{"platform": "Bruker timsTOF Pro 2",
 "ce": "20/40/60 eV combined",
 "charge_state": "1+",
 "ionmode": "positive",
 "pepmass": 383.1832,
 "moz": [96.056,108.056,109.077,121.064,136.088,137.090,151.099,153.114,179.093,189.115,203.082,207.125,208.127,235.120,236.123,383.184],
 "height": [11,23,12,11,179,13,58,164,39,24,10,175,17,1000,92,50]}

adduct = [M+H]+
neutral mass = 382.1753
fragments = 207.125 C10H15N4O+, 179.093 C8H11N4O+, 153.114 C7H13N4+, 151.099 C7H11N4+, 136.088 C7H10N3+
formula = C19H22N6O3
rdbe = 12
smiles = COc1ccc(-c2noc(CCC(=O)N3CCC(c4nnc[nH]4)CC3)n2)cc1
